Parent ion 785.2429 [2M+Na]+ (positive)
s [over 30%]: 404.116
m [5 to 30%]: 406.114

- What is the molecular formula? C18H21ClFN3O3
- MS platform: Bruker timsTOF Pro 2
- Collision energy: 60 eV
- CCS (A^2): 260.9
